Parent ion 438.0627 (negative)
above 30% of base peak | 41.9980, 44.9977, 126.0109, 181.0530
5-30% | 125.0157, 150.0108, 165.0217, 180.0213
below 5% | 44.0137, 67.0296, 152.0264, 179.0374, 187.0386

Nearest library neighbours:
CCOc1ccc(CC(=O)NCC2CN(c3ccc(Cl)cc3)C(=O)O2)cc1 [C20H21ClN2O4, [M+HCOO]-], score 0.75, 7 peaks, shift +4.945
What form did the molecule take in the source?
[M+HCOO]-
Possible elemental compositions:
C18H17Cl2N3O3 (-0.5 ppm), C21H12FNO6 (-0.9 ppm), C11H18F2NO10P (+2.2 ppm), C15H21FNO4PS2 (+2.9 ppm); 84 CHNOPSFCl formulas within 5 ppm
Assigned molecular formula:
C18H17Cl2N3O3
Annotate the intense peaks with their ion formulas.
181.0530 C9H10ClN2-; 126.0109 C6H5ClN-; 125.0157 C7H6Cl-; 44.9977 CHO2-; 41.9980 CNO-
Identify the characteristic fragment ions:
41.9980 = cyanate
Output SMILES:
O=C(NCc1ccc(Cl)cc1)NCC1CN(c2ccc(Cl)cc2)C(=O)O1
Which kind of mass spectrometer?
Orbitrap ID-X
Collision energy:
NCE 60
